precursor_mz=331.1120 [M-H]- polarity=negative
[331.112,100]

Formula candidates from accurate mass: C17H20N2O3S (-0.6 ppm), C8H22FN6O3PS (-0.9 ppm), C9H22ClFN6O2S (-1.4 ppm), C13H24F3O2PS (+1.8 ppm), C10H20N8OS2 (-2.6 ppm); 37 CHNOPSFCl formulas within 5 ppm. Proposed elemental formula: C17H20N2O3S. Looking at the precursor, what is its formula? C17H19N2O3S-. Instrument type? Orbitrap ID-X. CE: 20% (normalized).
